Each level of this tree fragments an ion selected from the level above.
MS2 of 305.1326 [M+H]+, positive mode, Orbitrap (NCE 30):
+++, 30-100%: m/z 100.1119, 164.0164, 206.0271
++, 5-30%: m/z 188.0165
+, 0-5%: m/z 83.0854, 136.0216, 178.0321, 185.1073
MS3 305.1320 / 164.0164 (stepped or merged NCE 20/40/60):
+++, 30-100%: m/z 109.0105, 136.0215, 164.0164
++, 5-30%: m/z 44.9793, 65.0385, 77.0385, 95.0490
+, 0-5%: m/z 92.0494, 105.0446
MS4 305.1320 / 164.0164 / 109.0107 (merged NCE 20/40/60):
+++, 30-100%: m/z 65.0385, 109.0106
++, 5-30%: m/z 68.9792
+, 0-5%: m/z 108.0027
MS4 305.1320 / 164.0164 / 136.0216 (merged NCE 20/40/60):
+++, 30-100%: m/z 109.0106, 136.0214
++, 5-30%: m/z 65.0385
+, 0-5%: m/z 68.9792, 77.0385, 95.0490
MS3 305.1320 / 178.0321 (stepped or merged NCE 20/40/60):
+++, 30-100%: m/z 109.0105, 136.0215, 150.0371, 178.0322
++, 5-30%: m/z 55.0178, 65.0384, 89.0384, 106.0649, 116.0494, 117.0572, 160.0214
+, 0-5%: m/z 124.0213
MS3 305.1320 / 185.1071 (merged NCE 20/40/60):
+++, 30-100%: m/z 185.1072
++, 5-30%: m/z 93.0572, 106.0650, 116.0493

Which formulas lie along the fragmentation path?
C16H21N2O2S+, minus C8H15NO gives C8H6NOS+, minus C2HNO gives C6H5S+
C16H21N2O2S+, minus C8H15NO gives C8H6NOS+, minus CO gives C7H6NS+
C16H21N2O2S+, minus C7H13NO gives C9H8NOS+
C16H21N2O2S+, minus C4H8O2S gives C12H13N2+
formula: C16H20N2O2S
smiles: O=C(CC1Sc2ccccc2NC1=O)NC1CCCCC1
